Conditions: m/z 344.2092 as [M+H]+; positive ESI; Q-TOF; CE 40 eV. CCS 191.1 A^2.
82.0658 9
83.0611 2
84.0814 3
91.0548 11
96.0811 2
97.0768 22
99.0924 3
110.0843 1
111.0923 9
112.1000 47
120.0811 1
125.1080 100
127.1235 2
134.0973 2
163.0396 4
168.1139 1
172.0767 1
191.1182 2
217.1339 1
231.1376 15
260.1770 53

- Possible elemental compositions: C16H30N3O3P (-1.6 ppm), C18H25N5O2 (+3.2 ppm), C13H23F2N9 (-7.4 ppm); 27 CHNOPSFCl formulas within 10 ppm
- Predicted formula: C18H25N5O2
- What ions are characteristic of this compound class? 91.0548 = benzyl/tropylium
- What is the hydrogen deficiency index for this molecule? 9
- Structure, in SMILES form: Cc1noc(C(C)N2CCN(CC(=O)NCc3ccccc3)CC2)n1
